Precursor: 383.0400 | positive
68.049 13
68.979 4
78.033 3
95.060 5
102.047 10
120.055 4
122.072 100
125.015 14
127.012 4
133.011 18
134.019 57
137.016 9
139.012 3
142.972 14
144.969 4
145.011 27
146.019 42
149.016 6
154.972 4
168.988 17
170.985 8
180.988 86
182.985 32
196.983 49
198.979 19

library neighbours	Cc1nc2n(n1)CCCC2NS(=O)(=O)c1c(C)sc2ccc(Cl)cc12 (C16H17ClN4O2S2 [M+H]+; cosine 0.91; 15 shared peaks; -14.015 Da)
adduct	[M+H]+
neutral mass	382.0325
candidate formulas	C15H15ClN4O2S2 (+0.6 ppm), C13H12ClN6O4P (-5.0 ppm), C10H17F2O9PS (+7.4 ppm); 211 CHNOPSFCl formulas within 10 ppm
formula	C15H15ClN4O2S2
fragments	180.988 C9H6ClS+, 146.019 C9H6S+, 145.011 C9H5S+, 133.011 C8H5S+, 122.072 C6H8N3+
rdbe	10
smiles	Cc1sc2ccc(Cl)cc2c1S(=O)(=O)NC1CCCn2ncnc21
instrument	Bruker timsTOF Pro 2
collision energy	60 eV
ccs	182.6
